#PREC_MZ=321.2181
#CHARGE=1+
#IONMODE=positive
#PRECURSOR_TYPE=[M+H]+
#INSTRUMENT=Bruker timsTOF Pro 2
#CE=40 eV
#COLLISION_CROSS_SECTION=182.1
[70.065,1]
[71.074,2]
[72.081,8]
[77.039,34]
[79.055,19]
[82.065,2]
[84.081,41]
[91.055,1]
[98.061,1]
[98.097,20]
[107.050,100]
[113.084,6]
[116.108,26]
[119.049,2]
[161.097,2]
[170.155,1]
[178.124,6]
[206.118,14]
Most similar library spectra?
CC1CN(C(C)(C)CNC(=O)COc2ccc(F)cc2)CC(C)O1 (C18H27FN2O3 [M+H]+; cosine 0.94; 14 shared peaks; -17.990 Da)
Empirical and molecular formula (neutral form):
C18H28N2O3
Functional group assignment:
amide, tertiary amine, benzene ring, morpholine
Structure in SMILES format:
CC1CN(C(C)(C)CNC(=O)COc2ccccc2)CC(C)O1
